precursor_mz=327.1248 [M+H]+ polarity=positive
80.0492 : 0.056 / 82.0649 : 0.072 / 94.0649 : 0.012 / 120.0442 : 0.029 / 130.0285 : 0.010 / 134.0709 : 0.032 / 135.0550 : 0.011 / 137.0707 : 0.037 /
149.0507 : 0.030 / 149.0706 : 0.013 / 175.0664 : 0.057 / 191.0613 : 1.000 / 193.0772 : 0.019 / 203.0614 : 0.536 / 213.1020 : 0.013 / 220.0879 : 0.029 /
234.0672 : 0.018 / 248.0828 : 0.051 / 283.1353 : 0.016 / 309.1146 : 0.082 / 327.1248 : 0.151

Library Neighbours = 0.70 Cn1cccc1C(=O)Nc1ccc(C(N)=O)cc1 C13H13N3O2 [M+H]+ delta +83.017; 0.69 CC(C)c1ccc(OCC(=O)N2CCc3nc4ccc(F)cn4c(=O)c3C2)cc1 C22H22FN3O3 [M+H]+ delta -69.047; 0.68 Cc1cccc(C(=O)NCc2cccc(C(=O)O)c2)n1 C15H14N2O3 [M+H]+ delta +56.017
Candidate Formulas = C17H15FN4O2 (-1.2 ppm), C8H17F2N8O2P (-1.5 ppm), C12H18F4N4S (-4.0 ppm); 31 CHNOPSFCl formulas within 5 ppm
Formula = C17H15FN4O2
Fragments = 309.1146 C17H14FN4O+, 203.0614 C11H8FN2O+, 191.0613 C10H8FN2O+, 175.0664 C10H8FN2+, 82.0649 C5H8N+
Neutral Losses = H2O (water) to 309.1146
Smiles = C1Cc2nc3ccc(F)cn3c(=O)c2CN1C(=O)Cn1cccc1
Instrument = Orbitrap ID-X
Collision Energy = NCE 30%
